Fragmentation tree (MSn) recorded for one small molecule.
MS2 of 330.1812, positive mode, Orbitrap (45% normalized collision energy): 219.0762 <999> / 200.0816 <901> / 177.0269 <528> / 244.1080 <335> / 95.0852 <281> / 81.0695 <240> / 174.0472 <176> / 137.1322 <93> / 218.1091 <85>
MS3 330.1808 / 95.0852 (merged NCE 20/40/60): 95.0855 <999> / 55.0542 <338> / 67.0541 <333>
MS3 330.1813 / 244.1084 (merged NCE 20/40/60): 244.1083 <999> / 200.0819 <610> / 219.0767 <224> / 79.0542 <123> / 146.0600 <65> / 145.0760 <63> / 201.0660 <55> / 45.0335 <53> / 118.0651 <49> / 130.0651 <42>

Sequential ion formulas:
C18H24N3O3+, minus C11H13N3O3 gives C7H11+
C18H24N3O3+, minus C5H10O gives C13H14N3O2+
What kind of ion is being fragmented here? [M+H]+. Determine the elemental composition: C18H23N3O3. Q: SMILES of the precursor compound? CCC1(C)COCCN1C(=O)c1cc(=O)n(-c2ccc(C)cc2)[nH]1.
